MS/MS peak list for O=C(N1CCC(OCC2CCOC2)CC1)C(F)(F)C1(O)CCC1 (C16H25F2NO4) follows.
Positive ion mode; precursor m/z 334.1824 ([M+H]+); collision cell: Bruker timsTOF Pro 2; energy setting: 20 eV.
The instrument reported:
**Weak** 178.068 [C7H10F2NO2+]	194.099 [C8H14F2NO2+]
**Medium** 316.173 [C16H24F2NO3+]
**Strong** 334.183 [C16H26F2NO4+]	232.115 [C11H16F2NO2+]	214.105 [C11H14F2NO+]
Ion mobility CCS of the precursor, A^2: 164.8
